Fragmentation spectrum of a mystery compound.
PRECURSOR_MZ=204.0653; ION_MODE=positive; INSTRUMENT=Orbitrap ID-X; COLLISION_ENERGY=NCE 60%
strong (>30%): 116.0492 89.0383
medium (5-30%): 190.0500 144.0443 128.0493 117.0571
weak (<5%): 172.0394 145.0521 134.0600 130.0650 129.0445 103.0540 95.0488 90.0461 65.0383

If [M+H]+ is correct, the neutral compound is 204.0653 - 1.0073 = 203.0580 Da.
My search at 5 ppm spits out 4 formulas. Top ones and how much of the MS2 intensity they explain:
C9H11F2NS 0.0 ppm, 28%
C11H9NO3 -1.1 ppm, 99%
C5H10N5O2P +4.0 ppm, 76%
Evidence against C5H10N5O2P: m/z 190.0500 is matched only by C10H8NO3+ from C11H9NO3.
Selected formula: C11H9NO3 (error -1.1 ppm, RDBE 8).
MS2 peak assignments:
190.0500 C10H8NO3+, loss of CH2
172.0394 C10H6NO2+, loss of methanol (CH4O)
145.0521 C9H7NO+, loss of C2H3O2
144.0443 C9H6NO+, loss of C2H4O2
128.0493 C9H6N+, loss of C2H4O3
117.0571 C8H7N+, loss of C3H3O3
116.0492 C8H6N+, loss of C3H4O3
Fragment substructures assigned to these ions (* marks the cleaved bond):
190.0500 *Oc1c(C(=O)O)cnc2ccccc12
172.0394 *c1c(C(=O)O)cnc2ccccc12
145.0521 *Oc1c(*)cnc2ccccc12
144.0443 *Oc1c(*)cnc2ccccc12
So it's COc1c(C(=O)O)cnc2ccccc12, which fits C11H9NO3.
